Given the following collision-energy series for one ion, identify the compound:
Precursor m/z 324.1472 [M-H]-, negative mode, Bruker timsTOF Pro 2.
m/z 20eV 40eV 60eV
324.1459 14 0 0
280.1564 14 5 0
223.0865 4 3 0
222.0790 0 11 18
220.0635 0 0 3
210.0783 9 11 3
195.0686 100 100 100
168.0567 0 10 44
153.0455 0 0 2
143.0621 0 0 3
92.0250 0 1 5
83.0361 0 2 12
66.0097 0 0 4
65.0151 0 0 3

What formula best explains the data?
C17H19N5O2
Assigned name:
(2S,3S)-3-methyl-2-({5-phenyl-[1,2,4]triazolo[1,5-a]pyrimidin-7-yl}amino)pentanoic acid
Top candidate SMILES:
CCC(C)C(Nc1cc(-c2ccccc2)nc2ncnn12)C(=O)O
